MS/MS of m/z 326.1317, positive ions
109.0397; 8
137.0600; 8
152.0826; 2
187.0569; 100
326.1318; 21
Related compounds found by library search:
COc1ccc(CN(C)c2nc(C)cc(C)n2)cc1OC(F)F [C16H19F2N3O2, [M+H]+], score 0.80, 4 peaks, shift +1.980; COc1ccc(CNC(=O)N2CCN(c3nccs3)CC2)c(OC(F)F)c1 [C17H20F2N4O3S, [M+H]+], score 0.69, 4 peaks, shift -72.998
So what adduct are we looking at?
[M+H]+
Top-ranked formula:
C15H17F2N3O3
Structure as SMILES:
COc1cc(CN(C)C(=O)c2cnn(C)c2)ccc1OC(F)F
Identified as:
N-{[4-(difluoromethoxy)-3-methoxyphenyl]methyl}-N,1-dimethyl-1H-pyrazole-4-carboxamide
Which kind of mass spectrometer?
Bruker timsTOF Pro 2
CE:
20 eV
Collision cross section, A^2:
175.7
